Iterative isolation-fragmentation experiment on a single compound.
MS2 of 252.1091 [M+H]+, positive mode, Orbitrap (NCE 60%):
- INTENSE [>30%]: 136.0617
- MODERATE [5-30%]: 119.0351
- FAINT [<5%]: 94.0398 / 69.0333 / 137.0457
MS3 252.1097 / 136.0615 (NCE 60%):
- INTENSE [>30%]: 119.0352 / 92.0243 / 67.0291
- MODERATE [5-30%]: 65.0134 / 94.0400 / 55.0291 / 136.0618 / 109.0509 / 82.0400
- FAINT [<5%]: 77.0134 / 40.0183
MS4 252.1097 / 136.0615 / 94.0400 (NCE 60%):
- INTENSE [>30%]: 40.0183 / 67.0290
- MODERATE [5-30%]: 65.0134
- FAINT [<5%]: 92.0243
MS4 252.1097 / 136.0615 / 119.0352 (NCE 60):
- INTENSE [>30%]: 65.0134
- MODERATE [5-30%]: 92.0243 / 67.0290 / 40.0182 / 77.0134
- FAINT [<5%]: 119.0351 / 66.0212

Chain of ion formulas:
C10H14N5O3+, minus C5H8O3 gives C5H6N5+, minus CH2N2 gives C4H4N3+
C10H14N5O3+, minus C5H8O3 gives C5H6N5+, minus H3N gives C5H3N4+
formula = C10H13N5O3
class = Purine 3-deoxyribonucleosides
np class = Carbohydrates; Nucleosides; Purine nucleos(t)ides
name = Cordycepin
smiles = Nc1ncnc2c1ncn2C1OC(CO)CC1O
main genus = Cordyceps
